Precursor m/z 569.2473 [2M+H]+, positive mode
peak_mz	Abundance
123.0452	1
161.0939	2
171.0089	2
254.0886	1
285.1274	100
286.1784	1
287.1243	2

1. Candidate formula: C13H20N2O3S
2. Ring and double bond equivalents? 5
3. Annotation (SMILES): CNCC1CCN(S(=O)(=O)c2ccccc2OC)C1
4. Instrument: Bruker timsTOF Pro 2
5. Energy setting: 40 eV
6. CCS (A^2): 225.8
